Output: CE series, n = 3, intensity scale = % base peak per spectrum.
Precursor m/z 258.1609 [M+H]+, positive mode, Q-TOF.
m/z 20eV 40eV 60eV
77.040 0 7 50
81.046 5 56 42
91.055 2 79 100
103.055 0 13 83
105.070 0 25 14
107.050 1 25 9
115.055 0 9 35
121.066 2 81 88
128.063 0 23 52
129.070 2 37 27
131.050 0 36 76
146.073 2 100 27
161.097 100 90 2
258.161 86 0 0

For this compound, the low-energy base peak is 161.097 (C11H13O+) and the high-energy base peak is 91.055 (C7H7+).
Fragments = 161.097 C11H13O+; 131.050 C9H7O+; 129.070 C10H9+; 128.063 C10H8+; 121.066 C8H9O+; 115.055 C9H7+; 107.050 C7H7O+; 105.070 C8H9+
Formula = C15H19N3O
Smiles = COc1ccc(C2CCCN2Cc2cc[nH]n2)cc1
Name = 3-{[2-(4-methoxyphenyl)pyrrolidin-1-yl]methyl}-1H-pyrazole
